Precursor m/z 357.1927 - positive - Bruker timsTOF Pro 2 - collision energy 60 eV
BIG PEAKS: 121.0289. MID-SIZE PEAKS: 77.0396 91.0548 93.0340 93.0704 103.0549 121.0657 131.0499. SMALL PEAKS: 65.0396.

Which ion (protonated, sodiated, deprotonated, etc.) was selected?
[M+H]+
Suggest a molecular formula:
C19H24N4O3
Any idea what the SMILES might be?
CCOc1ccccc1C(=O)N1CCCC(n2ccc(C(=O)NC)n2)C1
